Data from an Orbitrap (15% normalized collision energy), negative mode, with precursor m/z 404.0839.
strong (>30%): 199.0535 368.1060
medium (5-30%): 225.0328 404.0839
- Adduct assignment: [M+Cl]-
- Anyone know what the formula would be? C19H19N3O3S
- Substructure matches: sulfonamide, urea, benzene ring
- Resolved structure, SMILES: CCNS(=O)(=O)c1ccc(NC(=O)Nc2cccc3ccccc23)cc1
